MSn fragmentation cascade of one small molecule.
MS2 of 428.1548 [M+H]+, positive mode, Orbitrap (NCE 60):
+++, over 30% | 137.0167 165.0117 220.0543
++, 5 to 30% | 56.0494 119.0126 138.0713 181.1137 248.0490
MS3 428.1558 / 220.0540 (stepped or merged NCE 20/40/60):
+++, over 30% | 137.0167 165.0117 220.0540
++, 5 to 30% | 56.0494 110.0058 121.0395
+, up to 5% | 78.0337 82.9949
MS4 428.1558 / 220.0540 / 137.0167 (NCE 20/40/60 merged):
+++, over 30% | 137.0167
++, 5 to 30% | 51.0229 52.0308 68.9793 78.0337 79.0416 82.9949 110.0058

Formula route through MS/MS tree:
C21H23FN5O2S+, minus C11H13FN2O gives C10H10N3OS+, minus C4H5NO gives C6H5N2S+
Formula: C21H22FN5O2S
Smiles: CCc1nc2sc(C(c3ccco3)N3CCN(c4ccccc4F)CC3)c(O)n2n1
